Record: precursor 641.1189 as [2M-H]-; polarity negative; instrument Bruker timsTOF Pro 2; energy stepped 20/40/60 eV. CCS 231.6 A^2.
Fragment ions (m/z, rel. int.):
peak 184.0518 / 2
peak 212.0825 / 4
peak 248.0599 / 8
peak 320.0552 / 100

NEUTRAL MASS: 321.0629
FORMULA: C13H12ClN5O3
PRECURSOR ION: C26H23Cl2N10O6-
FRAGMENTS: 320.0552 C13H11ClN5O3-
SMILES: O=C(O)C1CCCN1C(=O)c1ccc(-n2cnnn2)cc1Cl
